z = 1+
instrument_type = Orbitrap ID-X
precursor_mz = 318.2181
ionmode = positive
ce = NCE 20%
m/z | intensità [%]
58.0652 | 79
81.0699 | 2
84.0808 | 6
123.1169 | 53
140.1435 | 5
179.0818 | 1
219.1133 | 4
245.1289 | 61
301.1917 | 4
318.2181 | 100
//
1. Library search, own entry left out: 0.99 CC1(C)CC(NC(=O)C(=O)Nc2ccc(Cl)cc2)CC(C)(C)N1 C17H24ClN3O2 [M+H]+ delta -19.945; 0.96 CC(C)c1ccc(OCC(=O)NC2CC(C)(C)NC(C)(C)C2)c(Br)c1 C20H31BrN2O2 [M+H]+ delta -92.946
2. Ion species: [M+H]+
3. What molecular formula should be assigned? C18H27N3O2
4. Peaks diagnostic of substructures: 84.0808 = tetrahydropyridinium (piperidine type)
5. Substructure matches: amide, secondary amine, benzene ring, piperidine
6. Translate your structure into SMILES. Cc1ccc(NC(=O)C(=O)NC2CC(C)(C)NC(C)(C)C2)cc1
